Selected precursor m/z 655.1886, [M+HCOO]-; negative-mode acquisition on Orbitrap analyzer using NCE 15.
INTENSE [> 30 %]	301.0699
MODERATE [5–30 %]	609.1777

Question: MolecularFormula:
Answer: C28H34O15
Question: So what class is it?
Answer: Flavonoid glycosides
Question: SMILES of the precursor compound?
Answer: COc1ccc(C2CC(=O)c3c(O)cc(OC4OC(COC5OC(C)C(O)C(O)C5O)C(O)C(O)C4O)cc3O2)cc1O
Question: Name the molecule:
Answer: hesperidin
